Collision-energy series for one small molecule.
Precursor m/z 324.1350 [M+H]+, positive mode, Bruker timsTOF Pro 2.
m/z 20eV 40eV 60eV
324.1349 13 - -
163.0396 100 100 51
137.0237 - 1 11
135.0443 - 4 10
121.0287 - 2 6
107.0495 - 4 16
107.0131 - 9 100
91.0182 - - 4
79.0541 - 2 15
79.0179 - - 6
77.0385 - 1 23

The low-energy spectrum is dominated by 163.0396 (C9H7O3+), the high-energy spectrum by 107.0131 (C6H3O2+).
{"fragments": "163.0396 C9H7O3+, 137.0237 C7H5O3+, 107.0495 C7H7O+, 107.0131 C6H3O2+, 79.0541 C6H7+, 77.0385 C6H5+", "formula": "C18H17N3O3", "smiles": "C1COc2cccc(C(=O)N(CCC#N)Cc3ccccn3)c2O1"}
